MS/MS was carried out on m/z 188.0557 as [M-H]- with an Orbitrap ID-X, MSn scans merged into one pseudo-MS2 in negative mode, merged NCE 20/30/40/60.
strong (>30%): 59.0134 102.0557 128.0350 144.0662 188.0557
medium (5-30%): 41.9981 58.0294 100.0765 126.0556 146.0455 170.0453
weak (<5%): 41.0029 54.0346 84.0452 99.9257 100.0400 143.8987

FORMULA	C7H11NO5
SMILES	CC(=O)NC(CCC(=O)O)C(=O)O
NAME	N-Acetyl-L-glutamic acid
